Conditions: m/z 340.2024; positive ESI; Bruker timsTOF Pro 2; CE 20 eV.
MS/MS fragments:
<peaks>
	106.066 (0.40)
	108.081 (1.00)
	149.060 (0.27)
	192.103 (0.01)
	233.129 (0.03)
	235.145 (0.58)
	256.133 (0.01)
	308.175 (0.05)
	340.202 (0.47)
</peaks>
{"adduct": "[M+H]+", "precursor_ion": "C20H26N3O2+", "formula": "C20H25N3O2", "rdbe": "10", "groups": "amide; methoxy; tertiary amine; benzene ring; pyridine; piperazine", "smiles": "COCc1cccc(C(=O)N2CCN(C(C)c3cccnc3)CC2)c1", "name": "1-[3-(methoxymethyl)benzoyl]-4-[1-(pyridin-3-yl)ethyl]piperazine"}
